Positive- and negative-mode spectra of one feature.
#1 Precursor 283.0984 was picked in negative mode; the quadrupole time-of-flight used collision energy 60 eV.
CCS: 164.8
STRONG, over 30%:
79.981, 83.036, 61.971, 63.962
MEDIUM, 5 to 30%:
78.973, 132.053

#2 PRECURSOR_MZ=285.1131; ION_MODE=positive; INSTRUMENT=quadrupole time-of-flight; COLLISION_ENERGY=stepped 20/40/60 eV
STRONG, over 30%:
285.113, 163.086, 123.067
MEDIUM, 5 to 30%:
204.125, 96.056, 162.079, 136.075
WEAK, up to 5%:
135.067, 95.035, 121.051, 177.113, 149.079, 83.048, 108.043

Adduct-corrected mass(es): 284.1057 from 283.0984 as [M-H]-, 284.1058 from 285.1131 as [M+H]+.
Question: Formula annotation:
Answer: C10H16N6O2S
Question: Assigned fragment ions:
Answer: from the [M-H]- precursor, 79.981 H2NO2S-; 78.973 HNO2S-; 63.962 O2S-; 61.971 NOS-
Question: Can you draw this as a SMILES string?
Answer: CCc1cc(NCC(C)S(N)(=O)=O)n2ncnc2n1
